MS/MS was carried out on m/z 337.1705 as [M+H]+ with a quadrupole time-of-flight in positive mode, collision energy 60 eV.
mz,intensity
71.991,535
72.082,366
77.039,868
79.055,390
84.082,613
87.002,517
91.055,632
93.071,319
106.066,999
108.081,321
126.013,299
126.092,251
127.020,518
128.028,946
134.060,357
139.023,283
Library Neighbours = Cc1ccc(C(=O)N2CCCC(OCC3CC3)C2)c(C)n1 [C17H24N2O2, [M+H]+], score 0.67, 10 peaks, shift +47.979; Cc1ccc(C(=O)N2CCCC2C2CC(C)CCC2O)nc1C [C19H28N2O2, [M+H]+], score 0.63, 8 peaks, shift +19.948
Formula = C16H24N4O2S
Diagnostic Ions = 84.082 = tetrahydropyridinium (piperidine type)
Smiles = COCc1nsc(N2CCC3(CC2)CC3C(=O)N2CCCC2)n1
